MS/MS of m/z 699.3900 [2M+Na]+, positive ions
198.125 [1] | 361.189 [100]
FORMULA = C21H26N2O2
FRAGMENTS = 361.189 C21H26N2NaO2+
SMILES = CCCN(C(=O)NCc1ccccc1OC)C1CCc2ccccc21
INSTRUMENT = Bruker timsTOF Pro 2
COLLISION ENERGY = 40 eV
CCS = 258.9
